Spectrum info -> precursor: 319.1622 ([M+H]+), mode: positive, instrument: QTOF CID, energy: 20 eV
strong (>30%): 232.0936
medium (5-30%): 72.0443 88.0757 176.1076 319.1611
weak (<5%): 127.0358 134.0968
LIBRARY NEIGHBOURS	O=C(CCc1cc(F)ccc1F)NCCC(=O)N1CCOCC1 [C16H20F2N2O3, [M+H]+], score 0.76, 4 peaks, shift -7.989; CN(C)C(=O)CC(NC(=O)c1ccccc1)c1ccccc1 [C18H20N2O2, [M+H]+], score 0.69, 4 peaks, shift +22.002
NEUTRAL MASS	318.1544
CANDIDATE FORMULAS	C18H20F2N2O (+1.7 ppm), C10H19FN8O3 (-4.7 ppm), C12H22F4N2O3 (-5.4 ppm); 32 CHNOPSFCl formulas within 10 ppm
FORMULA	C18H20F2N2O
FRAGMENTS	232.0936 C14H12F2N+, 88.0757 C4H10NO+, 72.0443 C3H6NO+
RDBE	9
SMILES	CN(C)C(=O)CC(NCc1cc(F)cc(F)c1)c1ccccc1
NAME	3-{[(3,5-difluorophenyl)methyl]amino}-N,N-dimethyl-3-phenylpropanamide
